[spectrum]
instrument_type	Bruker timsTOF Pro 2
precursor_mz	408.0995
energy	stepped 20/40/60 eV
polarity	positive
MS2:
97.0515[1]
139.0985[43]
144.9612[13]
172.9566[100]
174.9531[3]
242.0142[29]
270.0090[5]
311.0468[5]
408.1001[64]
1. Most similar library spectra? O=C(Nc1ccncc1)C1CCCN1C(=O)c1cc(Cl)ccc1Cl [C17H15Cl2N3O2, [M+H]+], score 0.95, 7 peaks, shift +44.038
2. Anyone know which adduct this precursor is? [M+H]+
3. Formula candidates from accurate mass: C18H19Cl2N5O2 (+1.6 ppm), C17H20ClF2NO6 (-6.1 ppm), C18H16ClF2N5O2 (-9.4 ppm); 197 CHNOPSFCl formulas within 10 ppm
4. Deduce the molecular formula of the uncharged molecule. C18H19Cl2N5O2
5. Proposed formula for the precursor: C18H20Cl2N5O2+
6. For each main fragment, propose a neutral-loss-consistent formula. 242.0142 C11H10Cl2NO+; 172.9566 C7H3Cl2O+; 139.0985 C6H11N4+
7. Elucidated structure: O=C(Nc1nnc2n1CCCC2)C1CCCN1C(=O)c1cc(Cl)cc(Cl)c1
8. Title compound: 1-(3,5-dichlorobenzoyl)-N-{5H,6H,7H,8H-[1,2,4]triazolo[4,3-a]pyridin-3-yl}pyrrolidine-2-carboxamide
